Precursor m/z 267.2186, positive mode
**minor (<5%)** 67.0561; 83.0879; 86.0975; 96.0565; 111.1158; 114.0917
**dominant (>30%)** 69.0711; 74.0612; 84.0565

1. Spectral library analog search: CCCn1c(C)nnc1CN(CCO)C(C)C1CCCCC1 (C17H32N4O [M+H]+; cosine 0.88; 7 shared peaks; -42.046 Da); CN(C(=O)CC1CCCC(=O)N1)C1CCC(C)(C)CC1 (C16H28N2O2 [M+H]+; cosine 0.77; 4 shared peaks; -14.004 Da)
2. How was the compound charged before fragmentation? [M+H]+
3. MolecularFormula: C14H26N4O
4. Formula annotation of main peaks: 114.0917 C6H12NO+; 84.0565 C3H6N3+; 74.0612 C3H8NO+; 69.0711 C5H9+; 67.0561 C5H7+
5. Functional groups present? alcohol, tertiary amine
6. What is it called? 2-[(4-ethylcyclohexyl)[(1-methyl-1H-1,2,4-triazol-5-yl)methyl]amino]ethan-1-ol
7. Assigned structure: CCC1CCC(N(CCO)Cc2ncnn2C)CC1
8. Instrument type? Bruker timsTOF Pro 2
9. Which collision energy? 60 eV
10. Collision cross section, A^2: 167.0
